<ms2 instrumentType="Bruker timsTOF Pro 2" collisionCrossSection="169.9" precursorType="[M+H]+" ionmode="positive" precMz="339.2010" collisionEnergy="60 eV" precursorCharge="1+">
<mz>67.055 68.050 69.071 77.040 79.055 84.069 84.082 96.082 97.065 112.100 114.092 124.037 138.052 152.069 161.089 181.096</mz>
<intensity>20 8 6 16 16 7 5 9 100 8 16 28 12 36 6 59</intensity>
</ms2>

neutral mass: 338.1930
fragments: 181.096 C7H12F3N2+, 152.069 C6H9F3N+, 138.052 C5H7F3N+, 124.037 C4H5F3N+, 114.092 C6H12NO+, 97.065 C6H9O+, 96.082 C6H10N+, 67.055 C5H7+
formula: C14H25F3N4O2
smiles: NC(C(=O)NCC(N1CCNCC1)C(F)(F)F)C1CCOCC1
